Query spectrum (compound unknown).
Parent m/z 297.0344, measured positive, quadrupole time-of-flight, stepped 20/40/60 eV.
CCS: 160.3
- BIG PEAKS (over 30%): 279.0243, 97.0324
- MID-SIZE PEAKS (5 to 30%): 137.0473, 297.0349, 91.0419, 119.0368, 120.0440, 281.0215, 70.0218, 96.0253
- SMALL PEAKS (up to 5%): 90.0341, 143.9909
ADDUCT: [M+H]+
FRAGMENTS: 279.0243 C12H8FN2O3S+; 137.0473 C7H7NO2+; 120.0440 C7H6NO+; 119.0368 C7H5NO+; 96.0253 C5H3FN+; 91.0419 C6H5N+; 90.0341 C6H4N+
FORMULA: C12H9FN2O4S
RDBE: 9
GROUPS: carboxylic acid, aniline nitrogen, sulfonamide, benzene ring, pyridine, aryl fluoride
SMILES: O=C(O)c1cccc(NS(=O)(=O)c2cncc(F)c2)c1
NAME: 3-(5-fluoropyridine-3-sulfonamido)benzoic acid
